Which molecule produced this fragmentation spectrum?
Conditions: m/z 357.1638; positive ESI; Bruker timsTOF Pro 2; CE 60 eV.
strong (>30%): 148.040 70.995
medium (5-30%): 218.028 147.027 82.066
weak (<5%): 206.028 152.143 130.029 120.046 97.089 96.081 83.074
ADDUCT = [M+H]+
FORMULA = C20H24N2O2S
NAME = 4-(4-{[3-(but-2-en-1-yl)piperidin-1-yl]methyl}-1,3-thiazol-2-yl)benzoic acid
SMILES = C1CCN(Cc2csc(-c3ccc(C(=O)O)cc3)n2)CC1CC=CC
